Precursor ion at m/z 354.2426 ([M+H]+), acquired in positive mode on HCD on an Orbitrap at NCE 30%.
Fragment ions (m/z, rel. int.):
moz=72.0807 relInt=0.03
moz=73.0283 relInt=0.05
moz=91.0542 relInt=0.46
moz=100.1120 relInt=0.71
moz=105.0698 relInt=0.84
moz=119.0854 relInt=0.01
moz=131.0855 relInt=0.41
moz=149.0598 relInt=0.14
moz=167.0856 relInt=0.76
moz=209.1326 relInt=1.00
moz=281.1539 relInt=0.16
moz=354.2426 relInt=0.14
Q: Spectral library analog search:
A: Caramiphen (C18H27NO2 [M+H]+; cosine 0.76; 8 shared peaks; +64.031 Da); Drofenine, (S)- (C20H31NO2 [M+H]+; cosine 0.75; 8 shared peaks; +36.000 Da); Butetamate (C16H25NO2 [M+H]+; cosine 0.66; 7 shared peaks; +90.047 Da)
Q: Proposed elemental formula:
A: C23H31NO2
Q: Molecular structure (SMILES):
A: CCCC(C(=O)OCCN(CC)CC)(c1ccccc1)c1ccccc1
Q: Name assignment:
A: proadifen
